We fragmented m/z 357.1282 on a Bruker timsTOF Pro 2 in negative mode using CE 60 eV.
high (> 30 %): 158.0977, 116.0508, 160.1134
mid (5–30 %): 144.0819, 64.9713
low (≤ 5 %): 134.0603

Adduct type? [M-H]-. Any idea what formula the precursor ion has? C19H21N2O3S-. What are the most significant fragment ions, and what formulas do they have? 160.1134 C11H14N-; 158.0977 C11H12N-; 116.0508 C8H6N-. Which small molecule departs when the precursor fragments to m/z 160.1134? C8H7NO3S. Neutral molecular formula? C19H22N2O3S. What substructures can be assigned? amide, sulfonamide, benzene ring. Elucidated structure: CNS(=O)(=O)c1ccc(C(=O)N2CC(C(C)C)c3ccccc32)cc1. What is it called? N-methyl-4-[3-(propan-2-yl)-2,3-dihydro-1H-indole-1-carbonyl]benzene-1-sulfonamide.
